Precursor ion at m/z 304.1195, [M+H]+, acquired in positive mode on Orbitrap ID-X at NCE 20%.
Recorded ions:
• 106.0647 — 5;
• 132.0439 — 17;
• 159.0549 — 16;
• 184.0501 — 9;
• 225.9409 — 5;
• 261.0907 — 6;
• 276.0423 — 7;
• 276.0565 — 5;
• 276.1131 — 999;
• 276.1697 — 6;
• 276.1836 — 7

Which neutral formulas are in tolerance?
C17H13N5O (+0.7 ppm), C17H21NS2 (+2.2 ppm), C9H17N7O3S (+2.9 ppm), C8H19ClFN5O4 (+4.2 ppm); 18 CHNOPSFCl formulas within 5 ppm
Which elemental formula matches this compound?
C17H13N5O
Predicted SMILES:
c1cccc2[nH]cc(-c3nnnn3-c3ccc(C)cc3)c(=O)c12
